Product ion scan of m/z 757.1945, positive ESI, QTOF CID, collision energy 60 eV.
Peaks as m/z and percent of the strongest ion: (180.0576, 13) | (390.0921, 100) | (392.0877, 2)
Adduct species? [2M+Na]+. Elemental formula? C16H21N3O3S2. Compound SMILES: CC1(C)Cc2cccc(S(=O)(=O)Nc3nnc(C(C)(C)C)s3)c2O1.
